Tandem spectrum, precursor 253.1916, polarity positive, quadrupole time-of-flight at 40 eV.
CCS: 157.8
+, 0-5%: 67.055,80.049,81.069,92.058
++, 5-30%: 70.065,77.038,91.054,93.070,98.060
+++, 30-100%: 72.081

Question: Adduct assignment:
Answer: [M+H]+
Question: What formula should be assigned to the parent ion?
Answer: C14H25N2O2+
Question: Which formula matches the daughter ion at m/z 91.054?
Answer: C7H7+
Question: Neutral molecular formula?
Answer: C14H24N2O2
Question: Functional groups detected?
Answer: urea
Question: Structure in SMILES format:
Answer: CCOC1CC(NC(=O)N(C)C2CC2)C12CCC2
